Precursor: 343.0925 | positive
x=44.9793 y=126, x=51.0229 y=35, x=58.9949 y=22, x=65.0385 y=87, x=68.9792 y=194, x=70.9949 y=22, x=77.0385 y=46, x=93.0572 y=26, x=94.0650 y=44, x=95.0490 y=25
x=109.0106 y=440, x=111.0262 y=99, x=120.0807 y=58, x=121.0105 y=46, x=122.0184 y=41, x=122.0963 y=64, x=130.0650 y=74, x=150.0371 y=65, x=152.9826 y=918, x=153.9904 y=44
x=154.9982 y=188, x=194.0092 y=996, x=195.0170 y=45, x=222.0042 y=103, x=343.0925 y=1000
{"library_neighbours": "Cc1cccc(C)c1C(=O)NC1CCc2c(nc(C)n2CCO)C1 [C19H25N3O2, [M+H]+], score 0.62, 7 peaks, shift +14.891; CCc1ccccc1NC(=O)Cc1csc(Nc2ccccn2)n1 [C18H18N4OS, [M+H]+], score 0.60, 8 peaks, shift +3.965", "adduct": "[M+H]+", "neutral_mass": "342.0861", "formula": "C18H18N2OS2", "diagnostic_ions": "77.0385 = phenyl", "smiles": "CCc1ccccc1NC(=O)Cc1sc(C)nc1-c1cccs1", "name": "N-(2-ethylphenyl)-2-[2-methyl-4-(2-thienyl)-1,3-thiazol-5-yl]acetamide", "instrument": "Orbitrap ID-X, MSn scans merged into one pseudo-MS2", "collision_energy": "stepped or merged NCE 20/40/45/60"}
